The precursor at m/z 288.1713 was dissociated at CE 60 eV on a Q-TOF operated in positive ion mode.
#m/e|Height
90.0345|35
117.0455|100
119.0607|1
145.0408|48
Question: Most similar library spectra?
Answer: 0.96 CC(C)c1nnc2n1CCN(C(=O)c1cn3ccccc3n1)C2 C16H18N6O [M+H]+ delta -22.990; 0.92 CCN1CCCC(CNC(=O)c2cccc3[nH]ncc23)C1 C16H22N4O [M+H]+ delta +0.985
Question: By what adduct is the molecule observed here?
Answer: [M+H]+
Question: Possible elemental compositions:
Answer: C7H23FN7O2P (+1.9 ppm), C16H21N3O2 (+2.3 ppm), C10H23F2N3O4 (-5.7 ppm); 14 CHNOPSFCl formulas within 10 ppm
Question: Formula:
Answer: C16H21N3O2
Question: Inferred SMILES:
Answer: CC1CCC(O)(CNC(=O)c2cc3cccnc3[nH]2)CC1
Question: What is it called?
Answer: N-[(1-hydroxy-4-methylcyclohexyl)methyl]-1H-pyrrolo[2,3-b]pyridine-2-carboxamide
